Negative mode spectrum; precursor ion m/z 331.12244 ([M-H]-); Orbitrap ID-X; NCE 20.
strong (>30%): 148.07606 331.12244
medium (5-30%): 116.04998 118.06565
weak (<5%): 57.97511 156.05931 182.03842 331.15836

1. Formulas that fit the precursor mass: C17H21N2O3P (+2.2 ppm), C16H20N4O2S (-3.0 ppm), C13H22Cl2N6 (+4.3 ppm); 31 CHNOPSFCl formulas within 5 ppm
2. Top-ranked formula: C16H20N4O2S
3. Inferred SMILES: CCCCc1nnc(NC(=O)N2CC(CO)c3ccccc32)s1
